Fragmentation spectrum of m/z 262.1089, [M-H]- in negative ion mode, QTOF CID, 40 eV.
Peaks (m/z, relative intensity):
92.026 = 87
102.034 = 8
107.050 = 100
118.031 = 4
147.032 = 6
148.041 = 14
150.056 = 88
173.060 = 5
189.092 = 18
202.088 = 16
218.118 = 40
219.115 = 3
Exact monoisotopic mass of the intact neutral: 263.1158
Formula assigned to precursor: C14H16NO4-
What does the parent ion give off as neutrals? CO2 (carbon dioxide) to 218.118
Chemical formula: C14H17NO4
Tentative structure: O=C(c1cccc(OC)c1)N1CCC(C)(C(=O)O)C1
